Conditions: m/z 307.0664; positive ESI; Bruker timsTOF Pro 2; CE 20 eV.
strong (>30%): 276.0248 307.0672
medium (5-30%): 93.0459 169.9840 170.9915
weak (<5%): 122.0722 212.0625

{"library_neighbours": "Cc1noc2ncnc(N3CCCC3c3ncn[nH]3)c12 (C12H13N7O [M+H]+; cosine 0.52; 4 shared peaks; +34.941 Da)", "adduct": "[M+H]+", "neutral_mass": "306.0587", "formula": "C13H11FN4O2S", "smiles": "CN(Cc1cnccn1)S(=O)(=O)c1cccc(F)c1C#N"}
